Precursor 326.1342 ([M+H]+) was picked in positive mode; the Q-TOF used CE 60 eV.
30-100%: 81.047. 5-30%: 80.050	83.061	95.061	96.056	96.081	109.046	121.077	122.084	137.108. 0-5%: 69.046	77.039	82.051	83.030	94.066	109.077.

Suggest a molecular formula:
C15H20FN3O2S
Enter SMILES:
Cc1ccc(S(=O)(=O)NCc2nccn2CC(C)C)cc1F
